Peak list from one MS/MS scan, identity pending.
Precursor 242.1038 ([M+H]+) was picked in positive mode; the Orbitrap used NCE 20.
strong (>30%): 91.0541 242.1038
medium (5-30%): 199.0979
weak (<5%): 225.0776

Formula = C12H11N5O
Smiles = c1nc2nc(N)nc(OCc3ccccc3)c2[nH]1
Name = o6-benzylguanine
